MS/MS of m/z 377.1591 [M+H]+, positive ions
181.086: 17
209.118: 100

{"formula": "C20H24O7", "fragments": "209.118 C12H17O3+, 181.086 C10H13O3+", "smiles": "COc1cc(C(=O)O)ccc1OC(C)Cc1cc(OC)c(OC)c(OC)c1", "instrument": "Orbitrap ID-X", "collision_energy": "NCE 30%"}
